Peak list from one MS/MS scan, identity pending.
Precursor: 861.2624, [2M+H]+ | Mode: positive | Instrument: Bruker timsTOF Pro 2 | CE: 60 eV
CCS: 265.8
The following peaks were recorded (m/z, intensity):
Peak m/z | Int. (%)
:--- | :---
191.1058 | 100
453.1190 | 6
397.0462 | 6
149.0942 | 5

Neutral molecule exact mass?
430.1295
Which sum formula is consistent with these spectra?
C22H23ClN2O5
Key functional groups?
amide; benzene ring; aryl chloride
Proposed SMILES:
CCOc1cc2c(cc1CNC(=O)CCn1c(=O)oc3cc(Cl)ccc31)OC(C)C2
